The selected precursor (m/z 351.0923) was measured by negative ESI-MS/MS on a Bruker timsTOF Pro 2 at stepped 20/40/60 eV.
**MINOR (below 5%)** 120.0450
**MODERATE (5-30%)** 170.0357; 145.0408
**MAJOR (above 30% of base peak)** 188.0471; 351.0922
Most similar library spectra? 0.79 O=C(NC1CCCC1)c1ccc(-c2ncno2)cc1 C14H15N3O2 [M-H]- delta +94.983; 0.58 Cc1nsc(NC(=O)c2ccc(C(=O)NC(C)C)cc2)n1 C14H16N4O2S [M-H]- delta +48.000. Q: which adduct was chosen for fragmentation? [M-H]-. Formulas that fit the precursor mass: C9H18FN8O2PS (+0.2 ppm), C18H16N4O2S (+0.5 ppm), C18H13F5N2 (-0.9 ppm), C12H20F4O5S (+8.0 ppm), C8H19F3N6O2S2 (+9.3 ppm); 111 CHNOPSFCl formulas within 10 ppm. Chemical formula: C18H16N4O2S. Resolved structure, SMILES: Cc1ccc(-c2nnc(NC(=O)c3ccc(C(N)=O)cc3)s2)c(C)c1.
